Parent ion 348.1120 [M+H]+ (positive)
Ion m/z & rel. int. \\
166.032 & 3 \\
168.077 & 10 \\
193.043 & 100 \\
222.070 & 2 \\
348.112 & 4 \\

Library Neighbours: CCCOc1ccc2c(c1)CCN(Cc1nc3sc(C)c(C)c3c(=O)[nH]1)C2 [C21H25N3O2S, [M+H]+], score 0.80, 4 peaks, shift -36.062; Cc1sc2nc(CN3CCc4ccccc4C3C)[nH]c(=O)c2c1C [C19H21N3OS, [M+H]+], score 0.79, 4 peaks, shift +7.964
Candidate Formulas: C15H17N5O3S (-1.4 ppm), C15H23ClNO4P (-1.7 ppm), C9H20Cl2FN7O2 (+2.2 ppm), C16H23Cl2NO3 (-2.2 ppm), C10H20F3N5OS2 (-4.1 ppm); 38 CHNOPSFCl formulas within 5 ppm
Formula: C15H17N5O3S
Fragments: 193.043 C9H9N2OS+; 168.077 C7H10N3O2+
Rdbe: 10
Smiles: Cc1sc2nc(CN3CCN4C(=O)NC(=O)C4C3)[nH]c(=O)c2c1C
Instrument: Orbitrap ID-X
Collision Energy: NCE 30%
